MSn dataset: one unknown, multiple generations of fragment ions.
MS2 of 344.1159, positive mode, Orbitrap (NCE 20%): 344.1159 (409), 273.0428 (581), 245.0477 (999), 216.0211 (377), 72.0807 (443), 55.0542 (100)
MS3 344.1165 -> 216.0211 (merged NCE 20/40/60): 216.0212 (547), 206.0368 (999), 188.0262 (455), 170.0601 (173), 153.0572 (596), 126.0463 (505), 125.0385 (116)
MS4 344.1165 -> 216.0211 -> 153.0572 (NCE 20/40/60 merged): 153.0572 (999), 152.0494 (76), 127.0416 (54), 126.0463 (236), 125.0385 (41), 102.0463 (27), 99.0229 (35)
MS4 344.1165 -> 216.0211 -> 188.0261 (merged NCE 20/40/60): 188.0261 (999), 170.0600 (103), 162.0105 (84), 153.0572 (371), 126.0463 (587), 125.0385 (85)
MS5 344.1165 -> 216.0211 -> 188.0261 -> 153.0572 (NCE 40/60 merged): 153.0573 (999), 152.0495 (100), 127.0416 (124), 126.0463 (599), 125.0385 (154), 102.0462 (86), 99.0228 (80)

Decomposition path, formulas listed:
C18H19ClN3O2+ -(C6H12N2O)-> C12H7ClNO+ -(CClO)-> C11H7N+
C18H19ClN3O2+ -(C6H12N2O)-> C12H7ClNO+ -(CO)-> C11H7ClN+ -(Cl)-> C11H7N+
adduct	[M+H]+
formula	C18H18ClN3O2
smiles	O=C(CNC(=O)c1cncc(-c2ccc(Cl)cc2)c1)NCC1CC1
